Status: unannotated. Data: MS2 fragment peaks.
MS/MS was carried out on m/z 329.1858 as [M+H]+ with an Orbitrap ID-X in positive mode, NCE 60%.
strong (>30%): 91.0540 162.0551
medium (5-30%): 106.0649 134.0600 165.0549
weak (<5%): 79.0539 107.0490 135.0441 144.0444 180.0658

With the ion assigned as [M+H]+, the free molecule has mass 329.1858 - 1.0073 = 328.1785.
Within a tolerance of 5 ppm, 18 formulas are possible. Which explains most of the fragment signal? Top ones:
C19H24N2O3 -0.5 ppm, 100%
C14H25ClN6O +2.1 ppm, 92%
C12H24N8OS -2.6 ppm, 97%
C13H25N6O2P +2.6 ppm, 92%
C12H21FN8O2 +4.2 ppm, 92%
The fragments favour C19H24N2O3 (-0.5 ppm; RDBE 9).
Fragment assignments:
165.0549 C9H9O3+, loss of C10H16N2
162.0551 C9H8NO2+, loss of C10H17NO
134.0600 C8H8NO+, loss of C11H17NO2
106.0649 C7H8N+, loss of C12H17NO3
91.0540 C7H7+, loss of C12H18N2O3; benzyl/tropylium
Substructures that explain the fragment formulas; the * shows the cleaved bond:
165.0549 *CC(O)c1ccc(O)c(C(*)=O)c1
91.0540 *Cc1ccccc1
Thus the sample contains labetalol (C19H24N2O3), drawn as CC(CCc1ccccc1)NCC(O)c1ccc(O)c(C(N)=O)c1.
